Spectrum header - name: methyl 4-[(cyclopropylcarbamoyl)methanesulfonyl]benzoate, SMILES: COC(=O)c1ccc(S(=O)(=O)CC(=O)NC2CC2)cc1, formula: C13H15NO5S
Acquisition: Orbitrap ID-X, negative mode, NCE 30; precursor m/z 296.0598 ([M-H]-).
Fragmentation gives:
- (134.038,51) "C8H6O2-"
- (149.061,100)
- (175.064,7)
- (190.088,87)
